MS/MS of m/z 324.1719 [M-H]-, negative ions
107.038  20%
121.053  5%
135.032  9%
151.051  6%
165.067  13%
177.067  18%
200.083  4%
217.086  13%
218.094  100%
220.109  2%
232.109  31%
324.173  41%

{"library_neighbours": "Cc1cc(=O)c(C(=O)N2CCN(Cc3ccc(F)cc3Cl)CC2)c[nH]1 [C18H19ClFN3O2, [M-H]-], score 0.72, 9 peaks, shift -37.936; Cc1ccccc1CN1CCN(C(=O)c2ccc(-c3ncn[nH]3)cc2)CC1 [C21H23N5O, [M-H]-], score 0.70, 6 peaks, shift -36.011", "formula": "C19H23N3O2", "precursor_ion": "C19H22N3O2-", "neutral_losses": "C7H8 (toluene) to 232.109", "smiles": "Cc1cncc(C(=O)N2CCN(C)C(Cc3ccccc3)C2)c1O", "instrument": "Bruker timsTOF Pro 2", "collision_energy": "40 eV", "ccs": "180.4"}
